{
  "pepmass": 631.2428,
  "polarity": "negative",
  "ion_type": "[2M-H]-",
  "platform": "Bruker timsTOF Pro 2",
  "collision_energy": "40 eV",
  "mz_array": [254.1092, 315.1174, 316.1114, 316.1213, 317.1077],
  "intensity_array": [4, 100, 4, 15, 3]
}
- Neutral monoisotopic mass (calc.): 316.1245
- Give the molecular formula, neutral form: C17H20N2O2S
- Proper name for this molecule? rac-(1R,2S)-2-{[(2-phenyl-1,3-thiazol-4-yl)methyl]amino}cyclohexane-1-carboxylic acid
- Which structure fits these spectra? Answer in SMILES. O=C(O)C1CCCCC1NCc1csc(-c2ccccc2)n1
